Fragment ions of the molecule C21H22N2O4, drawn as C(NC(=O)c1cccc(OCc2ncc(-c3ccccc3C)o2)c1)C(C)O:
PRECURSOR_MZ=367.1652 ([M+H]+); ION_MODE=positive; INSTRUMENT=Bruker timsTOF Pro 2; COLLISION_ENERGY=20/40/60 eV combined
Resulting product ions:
peak_mz Height ion
367.166 24 C21H23N2O4+
349.156 14 C21H21N2O3+
310.108 19
292.098 76 C18H14NO3+
264.102 2 C17H14NO2+
172.076 67 C11H10NO+
119.050 11 C8H7O+
117.071 100
115.055 24
91.055 12 C7H7+
CCS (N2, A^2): 192.7
